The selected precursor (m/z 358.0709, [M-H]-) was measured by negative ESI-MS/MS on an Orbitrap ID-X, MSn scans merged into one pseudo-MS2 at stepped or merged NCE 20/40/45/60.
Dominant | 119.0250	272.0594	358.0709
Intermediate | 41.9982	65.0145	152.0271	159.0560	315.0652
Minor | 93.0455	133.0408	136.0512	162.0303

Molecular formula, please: C16H14ClN5O3. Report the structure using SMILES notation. NC(=O)c1ccc(NC(=O)c2ccc(Cl)c(N3CCNC3=O)c2)cn1.
